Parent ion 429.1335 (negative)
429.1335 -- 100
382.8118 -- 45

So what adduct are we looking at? [M+Cl]-
Possible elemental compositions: C15H23N8O3P (+2.6 ppm), C18H23FN4O5 (-2.9 ppm), C14H19F5N8 (-3.0 ppm), C20H26O8 (+3.4 ppm); 60 CHNOPSFCl formulas within 5 ppm
Composition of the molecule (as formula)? C18H23FN4O5
MS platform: Orbitrap ID-X
CE: NCE 15/20/60 merged
